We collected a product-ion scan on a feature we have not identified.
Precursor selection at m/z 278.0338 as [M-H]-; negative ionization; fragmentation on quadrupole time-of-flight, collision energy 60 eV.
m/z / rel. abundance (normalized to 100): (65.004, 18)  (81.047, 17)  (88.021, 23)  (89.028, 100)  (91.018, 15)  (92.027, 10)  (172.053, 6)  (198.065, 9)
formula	C12H10ClN3O3
groups	carboxylic acid; amide; benzene ring; pyrazole; aryl chloride
name	3-chloro-5-(1-methyl-1H-pyrazole-5-amido)benzoic acid
smiles	N(C(=O)c1ccnn1C)c1cc(Cl)cc(C(=O)O)c1
